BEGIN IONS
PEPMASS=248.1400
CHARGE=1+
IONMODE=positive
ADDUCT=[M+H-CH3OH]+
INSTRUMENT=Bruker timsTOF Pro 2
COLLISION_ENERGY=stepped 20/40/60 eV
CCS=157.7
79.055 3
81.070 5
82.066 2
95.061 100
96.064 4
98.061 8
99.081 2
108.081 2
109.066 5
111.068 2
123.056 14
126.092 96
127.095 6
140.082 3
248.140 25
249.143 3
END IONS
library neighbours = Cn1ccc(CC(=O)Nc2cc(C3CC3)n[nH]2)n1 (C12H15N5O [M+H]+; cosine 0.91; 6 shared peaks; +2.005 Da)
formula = C14H21N3O3
groups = amide; methoxy; pyrazole
smiles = COC(C(=O)NC1CCOC1C1CC1)c1cnn(C)c1
